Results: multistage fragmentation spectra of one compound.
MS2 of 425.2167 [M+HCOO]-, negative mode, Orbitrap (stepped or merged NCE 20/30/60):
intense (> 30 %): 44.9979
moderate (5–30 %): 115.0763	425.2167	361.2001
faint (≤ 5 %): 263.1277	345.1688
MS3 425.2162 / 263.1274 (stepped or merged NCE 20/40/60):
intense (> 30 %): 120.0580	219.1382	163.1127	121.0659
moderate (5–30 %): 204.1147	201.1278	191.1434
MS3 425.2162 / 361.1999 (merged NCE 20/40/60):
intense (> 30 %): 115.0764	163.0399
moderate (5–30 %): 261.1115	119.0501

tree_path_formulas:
C22H33O8-, minus C7H14O4 gives C15H19O4-
C22H33O8-, minus CH4O3 gives C21H29O5-
FORMULA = C21H32O6
CLASS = Organoheterocyclic compounds / Naphthofurans
SMILES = CCCCCC(=O)OC1C=C2C(=O)OCC2(O)C2(C)CCC(O)C(C)(C)C12
